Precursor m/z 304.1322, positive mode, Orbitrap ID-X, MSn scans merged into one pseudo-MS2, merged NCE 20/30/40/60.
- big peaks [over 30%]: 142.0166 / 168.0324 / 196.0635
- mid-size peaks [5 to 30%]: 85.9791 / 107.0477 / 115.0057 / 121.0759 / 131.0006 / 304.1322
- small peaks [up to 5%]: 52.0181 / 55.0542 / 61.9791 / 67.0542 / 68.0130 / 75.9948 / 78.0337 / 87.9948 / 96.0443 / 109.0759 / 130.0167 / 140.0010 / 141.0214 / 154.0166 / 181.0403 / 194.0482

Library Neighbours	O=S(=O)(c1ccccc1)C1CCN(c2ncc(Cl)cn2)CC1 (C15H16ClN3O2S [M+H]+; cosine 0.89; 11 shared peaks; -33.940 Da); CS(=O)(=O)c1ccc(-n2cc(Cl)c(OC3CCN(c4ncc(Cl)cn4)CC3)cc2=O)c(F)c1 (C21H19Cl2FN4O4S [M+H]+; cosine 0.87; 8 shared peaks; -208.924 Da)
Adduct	[M+H]+
Formula	C15H18ClN5
Fragments	196.0635 C9H11ClN3+; 168.0324 C7H7ClN3+; 142.0166 C5H5ClN3+
